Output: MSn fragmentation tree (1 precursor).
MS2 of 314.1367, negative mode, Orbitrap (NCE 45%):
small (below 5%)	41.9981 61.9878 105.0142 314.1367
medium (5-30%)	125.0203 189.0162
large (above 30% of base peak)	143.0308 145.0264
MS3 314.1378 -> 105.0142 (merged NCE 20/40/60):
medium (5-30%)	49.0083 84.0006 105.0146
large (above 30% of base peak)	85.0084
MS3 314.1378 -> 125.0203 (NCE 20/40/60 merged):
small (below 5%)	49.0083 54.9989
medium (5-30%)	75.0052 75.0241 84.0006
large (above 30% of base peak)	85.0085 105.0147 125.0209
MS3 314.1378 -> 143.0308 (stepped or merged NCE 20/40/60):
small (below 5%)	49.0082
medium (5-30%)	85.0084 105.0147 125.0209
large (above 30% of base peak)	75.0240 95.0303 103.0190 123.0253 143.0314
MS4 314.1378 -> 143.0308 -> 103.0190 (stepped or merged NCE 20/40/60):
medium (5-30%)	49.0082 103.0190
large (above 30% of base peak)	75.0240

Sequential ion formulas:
C16H19F3NO2- -(C9H17F2NO2)-> C7H2F-
C16H19F3NO2- -(C9H16FNO2)-> C7H3F2-
Adduct: [M-H]-
Formula: C16H20F3NO2
Smiles: c1(F)cc(C(=O)NC(C)(C)C2CCOCC2)ccc1C(F)F
